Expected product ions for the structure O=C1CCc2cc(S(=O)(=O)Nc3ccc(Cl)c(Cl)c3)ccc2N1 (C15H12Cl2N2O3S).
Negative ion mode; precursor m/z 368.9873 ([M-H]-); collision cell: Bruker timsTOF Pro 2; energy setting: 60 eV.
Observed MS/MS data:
123.9959 56 C6H3ClN-
134.0236 28
146.0603 205 C9H8NO-
158.9644 407
159.9728 999 C6H4Cl2N-
161.0472 37
162.0561 55
183.0557 21
233.0716 55
